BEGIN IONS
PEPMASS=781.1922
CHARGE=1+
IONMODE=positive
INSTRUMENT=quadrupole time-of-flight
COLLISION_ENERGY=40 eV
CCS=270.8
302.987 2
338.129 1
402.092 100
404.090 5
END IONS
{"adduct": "[2M+Na]+", "neutral_mass": "379.1024", "formula": "C17H21N3O3S2", "precursor_ion": "C34H42N6NaO6S4+", "smiles": "c1ccc(-c2nnc(CS(=O)(=O)CC(=O)NC3CCCCC3)s2)cc1", "name": "N-cyclohexyl-2-[(5-phenyl-1,3,4-thiadiazol-2-yl)methanesulfonyl]acetamide"}
